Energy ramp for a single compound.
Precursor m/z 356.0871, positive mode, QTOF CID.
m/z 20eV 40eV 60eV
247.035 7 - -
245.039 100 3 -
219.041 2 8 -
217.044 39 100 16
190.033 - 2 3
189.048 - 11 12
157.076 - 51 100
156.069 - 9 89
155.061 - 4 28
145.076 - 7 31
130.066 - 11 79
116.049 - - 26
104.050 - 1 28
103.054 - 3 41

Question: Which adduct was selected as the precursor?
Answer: [M+H]+
Question: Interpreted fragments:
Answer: 245.039 C12H9N2O2S+; 189.048 C10H9N2S+; 155.061 C10H7N2+; 145.076 C9H9N2+; 116.049 C8H6N+; 104.050 C7H6N+
Question: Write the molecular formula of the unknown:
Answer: C18H14FN3O2S
Question: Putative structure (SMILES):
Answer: O=C(CSc1nccn(-c2ccccc2)c1=O)Nc1ccccc1F
